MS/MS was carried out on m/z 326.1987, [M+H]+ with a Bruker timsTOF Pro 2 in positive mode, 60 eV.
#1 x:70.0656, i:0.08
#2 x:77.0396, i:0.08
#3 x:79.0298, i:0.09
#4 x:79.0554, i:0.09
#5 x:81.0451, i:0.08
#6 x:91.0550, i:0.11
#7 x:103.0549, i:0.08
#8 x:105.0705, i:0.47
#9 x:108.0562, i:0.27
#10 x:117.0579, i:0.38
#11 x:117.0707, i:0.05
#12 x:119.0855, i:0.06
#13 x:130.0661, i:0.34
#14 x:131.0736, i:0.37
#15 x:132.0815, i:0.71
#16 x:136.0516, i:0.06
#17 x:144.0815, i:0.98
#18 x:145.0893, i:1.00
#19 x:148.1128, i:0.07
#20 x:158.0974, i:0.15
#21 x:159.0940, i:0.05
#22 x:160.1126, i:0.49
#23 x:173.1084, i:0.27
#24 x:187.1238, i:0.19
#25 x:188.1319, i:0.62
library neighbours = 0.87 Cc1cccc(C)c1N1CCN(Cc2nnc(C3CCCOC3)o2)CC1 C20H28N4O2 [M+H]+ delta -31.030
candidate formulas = C17H28ClN3O (-2.1 ppm), C12H25F2N5O3 (-3.5 ppm), C18H23N5O (+3.6 ppm); 19 CHNOPSFCl formulas within 10 ppm
formula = C18H23N5O
rdbe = 10
smiles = Cc1ccc(C)c(N2CCN(CC(=O)Nc3cnccn3)CC2)c1
